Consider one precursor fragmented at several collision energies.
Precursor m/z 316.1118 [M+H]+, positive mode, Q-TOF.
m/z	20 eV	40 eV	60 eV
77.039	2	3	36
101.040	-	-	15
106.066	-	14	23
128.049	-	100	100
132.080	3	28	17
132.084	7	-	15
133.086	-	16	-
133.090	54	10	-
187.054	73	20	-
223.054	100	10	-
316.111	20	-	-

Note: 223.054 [C10H11N2O2S+] is the top peak at low CE, replaced by 128.049 [C9H6N+] once the energy is high.
{"formula": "C16H17N3O2S", "smiles": "CN(C(C)(C#N)C1CC1)S(=O)(=O)c1cccc2cccnc12"}
